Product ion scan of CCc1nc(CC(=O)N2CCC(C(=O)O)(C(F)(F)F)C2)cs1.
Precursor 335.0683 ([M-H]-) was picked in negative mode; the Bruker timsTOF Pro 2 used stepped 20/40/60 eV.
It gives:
ion 95.9911: 3, ion 151.0336: 4, ion 152.0177: 7, ion 176.0183: 6, ion 196.0228: 2, ion 216.0303: 6, ion 231.0590: 6, ion 251.0665: 7, ion 271.0723: 100
